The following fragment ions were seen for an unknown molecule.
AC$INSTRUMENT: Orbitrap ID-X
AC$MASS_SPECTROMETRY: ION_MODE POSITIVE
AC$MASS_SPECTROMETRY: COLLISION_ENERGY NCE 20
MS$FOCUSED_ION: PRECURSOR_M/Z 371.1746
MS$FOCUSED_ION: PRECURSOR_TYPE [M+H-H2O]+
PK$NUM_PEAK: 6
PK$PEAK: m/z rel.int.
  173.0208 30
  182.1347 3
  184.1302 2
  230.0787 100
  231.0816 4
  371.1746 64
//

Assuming [M+H-H2O]+, subtracting the adduct gives 371.1746 + 17.0033 = 388.1779 Da for the neutral.
Elemental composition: C17H24BF3N2O4, -0.6 ppm, RDBE 6.
My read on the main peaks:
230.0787 C11H11F3NO+, loss of C6H12BNO2
182.1347 C9H17BNO2+, loss of C8H6F3NO
173.0208 C8H4F3O+, loss of C9H19BN2O2
Candidate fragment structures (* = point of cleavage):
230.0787 *C(C)(C)NC(=O)c1ccccc1C(F)(F)F
173.0208 *C(=O)c1ccccc1C(F)(F)F
Best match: CC(C)CC(NC(=O)C(C)(C)NC(=O)c1ccccc1C(F)(F)F)B(O)O [C17H24BF3N2O4]
